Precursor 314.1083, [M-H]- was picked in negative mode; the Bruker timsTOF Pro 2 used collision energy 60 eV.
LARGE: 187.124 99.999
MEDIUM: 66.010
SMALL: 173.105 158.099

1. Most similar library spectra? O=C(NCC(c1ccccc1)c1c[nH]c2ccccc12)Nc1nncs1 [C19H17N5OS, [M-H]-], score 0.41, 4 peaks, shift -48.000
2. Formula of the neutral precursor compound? C15H17N5OS
3. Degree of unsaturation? 10
4. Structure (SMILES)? CCc1cccc2c(CCNC(=O)Nc3nncs3)c[nH]c12
